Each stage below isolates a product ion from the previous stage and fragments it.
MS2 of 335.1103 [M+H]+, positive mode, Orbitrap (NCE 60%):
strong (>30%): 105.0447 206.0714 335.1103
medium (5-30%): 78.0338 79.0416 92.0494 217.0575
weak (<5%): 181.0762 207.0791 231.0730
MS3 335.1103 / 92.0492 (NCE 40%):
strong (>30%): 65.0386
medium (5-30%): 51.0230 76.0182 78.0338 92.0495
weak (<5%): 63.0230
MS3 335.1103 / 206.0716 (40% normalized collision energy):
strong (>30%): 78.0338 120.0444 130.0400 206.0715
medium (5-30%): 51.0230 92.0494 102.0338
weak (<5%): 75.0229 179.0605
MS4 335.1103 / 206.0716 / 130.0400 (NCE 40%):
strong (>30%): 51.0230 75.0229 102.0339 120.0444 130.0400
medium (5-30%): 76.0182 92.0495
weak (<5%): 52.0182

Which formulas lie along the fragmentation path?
C19H13F2N4+, minus C13H7F2N3 gives C6H6N+
C19H13F2N4+, minus C6H5F2N gives C13H8N3+
Based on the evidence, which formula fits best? C19H12F2N4
Identify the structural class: Diazines / Pyrimidines and pyrimidine derivatives
What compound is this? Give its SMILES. Fc1ccc(Nc2nc(-c3ccncc3)nc3ccccc23)cc1F
